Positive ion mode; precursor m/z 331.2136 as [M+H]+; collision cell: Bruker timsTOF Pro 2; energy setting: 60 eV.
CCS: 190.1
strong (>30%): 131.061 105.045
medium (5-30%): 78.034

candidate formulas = C9H28FN8O2P (+1.9 ppm), C18H26N4O2 (+2.3 ppm), C15H30ClF3N2 (+4.1 ppm), C12H28F2N4O4 (-4.7 ppm), C11H23FN10O (+6.9 ppm); 20 CHNOPSFCl formulas within 10 ppm
formula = C18H26N4O2
rdbe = 8
smiles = CC(C)OC1CC(NC(=O)NCc2cn3ccccc3n2)C1(C)C
